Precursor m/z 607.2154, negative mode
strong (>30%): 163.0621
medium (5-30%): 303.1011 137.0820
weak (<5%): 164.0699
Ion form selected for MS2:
[2M-H]-
What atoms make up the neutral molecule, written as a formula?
C13H16N6OS
Identify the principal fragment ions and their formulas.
137.0820 C6H9N4-
Putative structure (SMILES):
O=C(NCc1nc(C2CC2)n[nH]1)Nc1nc2c(s1)CCC2
Instrument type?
Bruker timsTOF Pro 2
Which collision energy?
40 eV
Collision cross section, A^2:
258.6
